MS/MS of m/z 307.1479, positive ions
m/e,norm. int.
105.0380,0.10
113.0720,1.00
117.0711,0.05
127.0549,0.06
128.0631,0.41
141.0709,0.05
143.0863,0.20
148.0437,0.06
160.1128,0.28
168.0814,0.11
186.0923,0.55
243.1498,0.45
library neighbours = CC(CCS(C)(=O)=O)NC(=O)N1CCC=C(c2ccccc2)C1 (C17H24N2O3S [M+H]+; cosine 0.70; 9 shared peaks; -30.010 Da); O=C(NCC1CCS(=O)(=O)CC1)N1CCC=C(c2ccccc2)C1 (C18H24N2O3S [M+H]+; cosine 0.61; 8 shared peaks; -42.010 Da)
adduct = [M+H]+
neutral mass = 306.1402
formula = C16H22N2O2S
groups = urea; benzene ring
smiles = CC(CS(C)=O)NC(=O)N1CCC=C(c2ccccc2)C1
name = N-(1-methanesulfinylpropan-2-yl)-5-phenyl-1,2,3,6-tetrahydropyridine-1-carboxamide
instrument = Bruker timsTOF Pro 2
collision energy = 40 eV
ccs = 176.0
